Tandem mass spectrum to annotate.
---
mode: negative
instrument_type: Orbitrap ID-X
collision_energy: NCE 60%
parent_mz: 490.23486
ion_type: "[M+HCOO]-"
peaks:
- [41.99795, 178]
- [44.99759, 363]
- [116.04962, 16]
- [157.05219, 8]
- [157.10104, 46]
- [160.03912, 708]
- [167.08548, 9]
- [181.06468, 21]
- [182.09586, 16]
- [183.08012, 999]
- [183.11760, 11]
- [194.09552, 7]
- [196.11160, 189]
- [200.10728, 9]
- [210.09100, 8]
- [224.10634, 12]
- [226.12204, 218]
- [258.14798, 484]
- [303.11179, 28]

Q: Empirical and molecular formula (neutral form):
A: C27H31N3O3
Q: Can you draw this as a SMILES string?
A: COCCN1C(=O)c2ccccc2C(C(=O)NCCc2c[nH]c3ccccc23)C12CCCC2
